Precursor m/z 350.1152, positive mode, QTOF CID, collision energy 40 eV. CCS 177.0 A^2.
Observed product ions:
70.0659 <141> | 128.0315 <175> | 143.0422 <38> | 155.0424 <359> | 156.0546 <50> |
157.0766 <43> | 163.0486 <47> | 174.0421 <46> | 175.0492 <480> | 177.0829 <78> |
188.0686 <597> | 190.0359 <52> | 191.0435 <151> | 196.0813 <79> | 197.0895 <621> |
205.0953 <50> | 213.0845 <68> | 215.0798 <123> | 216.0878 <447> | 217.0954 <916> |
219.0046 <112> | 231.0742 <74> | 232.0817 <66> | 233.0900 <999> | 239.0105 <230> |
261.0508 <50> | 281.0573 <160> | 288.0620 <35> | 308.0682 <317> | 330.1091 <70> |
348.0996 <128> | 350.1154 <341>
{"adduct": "[M+H]+", "fragments": "308.0682 C11H13F3N3O2S+, 281.0573 C10H12F3N2O2S+, 239.0105 C7H6F3N2O2S+, 217.0954 C10H12F3N2+, 70.0659 C4H8N+", "formula": "C14H18F3N3O2S", "rdbe": "6", "groups": "aniline nitrogen; sulfonamide; pyridine; pyrrolidine; trifluoromethyl", "smiles": "C1CCCN1S(=O)(=O)c1cnc(N2CCCC2)c(C(F)(F)F)c1"}
